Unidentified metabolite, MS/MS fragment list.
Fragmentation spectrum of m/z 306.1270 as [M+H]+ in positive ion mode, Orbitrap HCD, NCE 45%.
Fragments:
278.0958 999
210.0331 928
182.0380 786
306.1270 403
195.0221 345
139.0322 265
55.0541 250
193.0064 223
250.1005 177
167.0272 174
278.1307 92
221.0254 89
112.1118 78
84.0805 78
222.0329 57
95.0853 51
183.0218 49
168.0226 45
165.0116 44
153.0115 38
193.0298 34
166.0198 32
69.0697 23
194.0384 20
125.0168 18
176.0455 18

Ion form [M+H]+; neutral M computed as 306.1270 - 1.0073 = 305.1197.
22 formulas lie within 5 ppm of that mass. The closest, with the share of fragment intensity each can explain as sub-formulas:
C15H19N3O2S -0.2 ppm, 98%
C9H18F3N3O5 -0.4 ppm, 83%
C14H21ClFNO3 +1.1 ppm, 95%
C14H21ClFNO3 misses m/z 176.0455; C15H19N3O2S gets it as C8H6N3O2+.
Formula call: C15H19N3O2S | -0.2 ppm | RDBE 8
The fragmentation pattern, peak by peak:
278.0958 C13H16N3O2S+, loss of ethylene (C2H4)
210.0331 C8H8N3O2S+, loss of C7H12
195.0221 C8H7N2O2S+, loss of C7H13N
193.0064 C8H5N2O2S+, loss of C7H15N
182.0380 C7H8N3OS+, loss of C8H12O
139.0322 C6H7N2S+, loss of C9H13NO2
55.0541 C4H7+, loss of C11H13N3O2S
Matched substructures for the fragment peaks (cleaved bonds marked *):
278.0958 *C1(CNC(=O)c2cnc3c(c2)NC(=O)CS3)CCC1
210.0331 *NC(=O)c1cnc2c(c1)NC(=O)CS2
195.0221 *C(=O)c1cnc2c(c1)NC(=O)CS2
193.0064 *C(=O)c1cnc2c(c1)NC(=O)CS2
The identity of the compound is CCC1(CNC(=O)c2cnc3c(c2)NC(=O)CS3)CCC1, formula C15H19N3O2S.
